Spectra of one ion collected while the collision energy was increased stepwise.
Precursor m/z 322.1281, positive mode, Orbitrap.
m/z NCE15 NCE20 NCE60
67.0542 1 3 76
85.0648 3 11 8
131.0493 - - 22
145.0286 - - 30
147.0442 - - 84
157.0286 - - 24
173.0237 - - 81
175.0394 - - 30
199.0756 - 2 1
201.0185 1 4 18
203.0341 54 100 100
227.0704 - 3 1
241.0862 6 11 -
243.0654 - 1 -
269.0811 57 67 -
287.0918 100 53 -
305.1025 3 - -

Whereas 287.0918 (C16H15O5+) is the most intense fragment under gentle conditions, 203.0341 (C11H7O4+) prevails under harsh ones.
{"adduct": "[M+NH4]+", "fragments": "287.0918 C16H15O5+, 269.0811 C16H13O4+, 241.0862 C15H13O3+, 203.0341 C11H7O4+, 201.0185 C11H5O4+, 175.0394 C10H7O3+, 173.0237 C10H5O3+, 157.0286 C10H5O2+", "formula": "C16H16O6", "class": "Coumarins and derivatives / Furanocoumarins", "name": "Heraclenol", "smiles": "c1cc(=O)oc2c(OCC(O)C(C)(C)O)c3occc3cc12"}
